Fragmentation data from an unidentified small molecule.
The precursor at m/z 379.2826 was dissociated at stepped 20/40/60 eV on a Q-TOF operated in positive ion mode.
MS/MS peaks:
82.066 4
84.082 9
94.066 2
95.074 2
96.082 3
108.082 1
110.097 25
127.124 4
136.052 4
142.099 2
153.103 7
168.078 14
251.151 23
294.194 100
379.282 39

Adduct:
[M+H]+
What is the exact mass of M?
378.2743
So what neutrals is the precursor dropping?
C5H11N (piperidine) to 294.194
Any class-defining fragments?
84.082 = tetrahydropyridinium (piperidine type)
Predicted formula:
C19H34N6O2
Groups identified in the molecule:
methoxy, tertiary amine, urea, piperidine, pyrazole
Q: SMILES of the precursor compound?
COCCn1cc(NC(=O)NCC2(N3CCCCC3)CCN(C)CC2)cn1
